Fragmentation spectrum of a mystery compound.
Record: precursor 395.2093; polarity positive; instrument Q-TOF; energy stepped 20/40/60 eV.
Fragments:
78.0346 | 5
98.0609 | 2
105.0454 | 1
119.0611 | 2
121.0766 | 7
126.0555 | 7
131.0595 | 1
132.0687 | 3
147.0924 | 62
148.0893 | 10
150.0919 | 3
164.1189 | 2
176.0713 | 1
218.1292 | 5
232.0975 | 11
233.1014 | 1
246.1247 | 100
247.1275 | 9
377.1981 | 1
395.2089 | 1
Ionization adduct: [M+H]+
Molecular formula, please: C22H26N4O3
Translate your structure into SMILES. C(CC(=O)N1CCN(c2ccccn2)CC1)C(=O)N1CCCc2cccc(O)c21
